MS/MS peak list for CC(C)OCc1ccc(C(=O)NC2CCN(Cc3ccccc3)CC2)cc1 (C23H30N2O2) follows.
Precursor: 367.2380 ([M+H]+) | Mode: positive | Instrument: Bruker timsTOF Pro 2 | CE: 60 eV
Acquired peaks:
- mz:65.039 ab:27
- mz:77.039 ab:31
- mz:79.054 ab:42
- mz:82.065 ab:24
- mz:89.039 ab:204
- mz:91.054 ab:1000
- mz:107.049 ab:89
- mz:135.045 ab:186
- mz:177.092 ab:70
